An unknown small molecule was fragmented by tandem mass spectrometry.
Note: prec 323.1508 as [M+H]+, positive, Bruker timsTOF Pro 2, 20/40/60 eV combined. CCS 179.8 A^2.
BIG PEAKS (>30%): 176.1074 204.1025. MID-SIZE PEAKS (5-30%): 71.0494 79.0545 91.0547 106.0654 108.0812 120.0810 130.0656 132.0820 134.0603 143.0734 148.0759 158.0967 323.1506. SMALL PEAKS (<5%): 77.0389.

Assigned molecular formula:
C18H18N4O2
What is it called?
N-(3-{[(5-cyanopyridin-2-yl)amino]methyl}phenyl)oxolane-2-carboxamide
Proposed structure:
N#Cc1ccc(NCc2cccc(NC(=O)C3CCCO3)c2)nc1
